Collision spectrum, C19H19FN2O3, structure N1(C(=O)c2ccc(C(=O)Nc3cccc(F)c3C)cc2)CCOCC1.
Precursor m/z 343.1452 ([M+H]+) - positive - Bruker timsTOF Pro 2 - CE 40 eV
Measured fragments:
mass 104.0255; rel_int 35.8 / mass 132.0211; rel_int 9.3 / mass 210.0718; rel_int 11.3 / mass 213.0591; rel_int 19.5 / mass 218.0814; rel_int 8.7 / mass 228.0811; rel_int 14.3
mass 238.0654; rel_int 10.8 / mass 256.0777; rel_int 100.0
Ion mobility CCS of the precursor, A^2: 189.7
